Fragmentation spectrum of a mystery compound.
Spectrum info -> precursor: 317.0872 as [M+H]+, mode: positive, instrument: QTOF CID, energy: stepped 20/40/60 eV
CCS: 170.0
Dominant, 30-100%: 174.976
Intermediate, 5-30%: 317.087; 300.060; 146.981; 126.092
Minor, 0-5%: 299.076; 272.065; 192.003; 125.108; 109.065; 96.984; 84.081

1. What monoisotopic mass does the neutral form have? 316.0790
2. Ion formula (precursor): C14H16ClF2N2O2+
3. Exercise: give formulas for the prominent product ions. 300.060 C14H13ClF2NO2+; 192.003 C7H5ClF2NO+; 174.976 C7H2ClF2O+; 146.981 C6H2ClF2+; 126.092 C7H12NO+; 84.081 C5H10N+
4. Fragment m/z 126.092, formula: C7H12NO+
5. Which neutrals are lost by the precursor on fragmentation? H3N (ammonia) to 300.060
6. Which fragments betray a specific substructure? 84.081 = tetrahydropyridinium (piperidine type)
7. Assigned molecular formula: C14H15ClF2N2O2
8. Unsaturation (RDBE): 7
9. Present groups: amide, lactam, benzene ring, aryl fluoride, aryl chloride
10. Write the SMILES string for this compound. CC1(C)NC(=O)CCC1NC(=O)c1cc(F)c(Cl)cc1F
